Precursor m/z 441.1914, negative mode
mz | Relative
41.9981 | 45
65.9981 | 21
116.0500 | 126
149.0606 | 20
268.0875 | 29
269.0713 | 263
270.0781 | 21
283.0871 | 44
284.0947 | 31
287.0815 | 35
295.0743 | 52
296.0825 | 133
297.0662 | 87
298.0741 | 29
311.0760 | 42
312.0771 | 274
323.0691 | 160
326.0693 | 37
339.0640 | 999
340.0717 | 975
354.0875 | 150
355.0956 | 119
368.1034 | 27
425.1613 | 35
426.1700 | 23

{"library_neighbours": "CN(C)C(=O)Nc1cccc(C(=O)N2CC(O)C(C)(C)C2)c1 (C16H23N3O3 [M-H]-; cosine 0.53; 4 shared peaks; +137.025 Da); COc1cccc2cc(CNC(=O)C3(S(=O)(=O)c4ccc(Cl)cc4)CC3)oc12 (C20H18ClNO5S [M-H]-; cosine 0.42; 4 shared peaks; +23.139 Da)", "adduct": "[M-H]-", "candidate_formulas": "C26H29ClF2N2 (-0.1 ppm), C19H31FN6OS2 (+0.4 ppm), C19H36Cl2N2O5 (-3.3 ppm), C26H26N4O3 (-4.1 ppm); 84 CHNOPSFCl formulas within 5 ppm", "formula": "C26H26N4O3", "fragments": "354.0875 C21H12N3O3-, 340.0717 C20H10N3O3-, 339.0640 C20H9N3O3-, 312.0771 C19H10N3O2-, 296.0825 C19H10N3O-", "class": "Indoles and derivatives / N-alkylindoles", "name": "3-[1-[3-(Dimethylamino)propyl]-5-methoxy-1H-indol-3-yl]-4-(1H-indol-3-yl)-1H-pyrrole-2,5-dione", "smiles": "COc1ccc2c(c1)c(C1=C(c3c[nH]c4ccccc34)C(=O)NC1=O)cn2CCCN(C)C", "instrument": "Orbitrap ID-X", "collision_energy": "NCE 60"}
